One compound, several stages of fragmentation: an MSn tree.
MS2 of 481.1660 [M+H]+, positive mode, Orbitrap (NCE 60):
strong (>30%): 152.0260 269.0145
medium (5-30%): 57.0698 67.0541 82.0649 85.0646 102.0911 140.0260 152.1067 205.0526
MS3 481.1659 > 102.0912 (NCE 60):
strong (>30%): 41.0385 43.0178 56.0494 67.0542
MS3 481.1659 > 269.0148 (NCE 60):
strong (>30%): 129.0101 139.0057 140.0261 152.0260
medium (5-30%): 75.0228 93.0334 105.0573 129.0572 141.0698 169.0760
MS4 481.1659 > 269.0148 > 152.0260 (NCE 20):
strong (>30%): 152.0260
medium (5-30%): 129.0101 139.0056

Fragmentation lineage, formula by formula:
C22H30ClN4O4S+ -(C17H18ClN3O3S)-> C5H12NO+
C22H30ClN4O4S+ -(C11H20N2O2)-> C11H10ClN2O2S+
- what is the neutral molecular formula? C22H29ClN4O4S
- In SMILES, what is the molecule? Cc1nn(-c2ccc(Cl)cc2)c(C)c1S(=O)(=O)N1CCC(C(=O)NCC2CCCO2)CC1
- Record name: 1-{[1-(4-CHLOROPHENYL)-3,5-DIMETHYL-1H-PYRAZOL-4-YL]SULFONYL}-N-[(OXOLAN-2-YL)METHYL]PIPERIDINE-4-CARBOXAMIDE
